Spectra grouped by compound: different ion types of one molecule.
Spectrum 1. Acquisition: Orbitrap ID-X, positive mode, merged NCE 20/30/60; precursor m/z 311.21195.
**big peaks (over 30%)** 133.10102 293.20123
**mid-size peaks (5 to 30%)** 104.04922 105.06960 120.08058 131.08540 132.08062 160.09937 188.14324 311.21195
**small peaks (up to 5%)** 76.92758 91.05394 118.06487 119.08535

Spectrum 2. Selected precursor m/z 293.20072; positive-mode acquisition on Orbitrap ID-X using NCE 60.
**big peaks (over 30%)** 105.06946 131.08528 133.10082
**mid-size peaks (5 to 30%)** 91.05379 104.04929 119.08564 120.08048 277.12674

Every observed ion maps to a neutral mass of 310.2047 from 311.21195 as [M+H]+, 310.2040 from 293.20072 as [M+H-H2O]+.
1. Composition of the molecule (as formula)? C20H26N2O
2. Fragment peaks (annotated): from the [M+H]+ precursor, 293.20123 C20H25N2+; 133.10102 C10H13+; 131.08540 C10H11+; 105.06960 C8H9+; 104.04922 C7H6N+
3. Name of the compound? 1-(2,4-DIMETHYLPHENYL)-2-(4-PHENYLPIPERAZIN-1-YL)ETHAN-1-OL
4. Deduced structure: Cc1ccc(C(O)CN2CCN(c3ccccc3)CC2)c(C)c1
